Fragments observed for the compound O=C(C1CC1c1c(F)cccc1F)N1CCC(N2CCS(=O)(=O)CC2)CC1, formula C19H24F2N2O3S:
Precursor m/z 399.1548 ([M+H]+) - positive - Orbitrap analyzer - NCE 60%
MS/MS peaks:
55.0543|6
56.0495|8
67.0542|6
84.0808|37
127.0354|47
133.0449|45
151.0354|7
153.0510|100
181.0461|59
